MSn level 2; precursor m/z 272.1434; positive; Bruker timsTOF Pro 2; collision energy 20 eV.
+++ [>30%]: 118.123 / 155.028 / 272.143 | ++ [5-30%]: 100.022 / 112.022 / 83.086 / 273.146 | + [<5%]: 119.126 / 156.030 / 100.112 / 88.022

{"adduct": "[M+H]+", "neutral_mass": "271.1354", "precursor_ion": "C12H22N3O2S+", "fragments": "155.028 C6H7N2OS+; 118.123 C6H16NO+; 100.022 C4H6NS+", "formula": "C12H21N3O2S", "rdbe": "4", "smiles": "Cc1ncc(CNC(=O)NC(CO)CC(C)C)s1"}
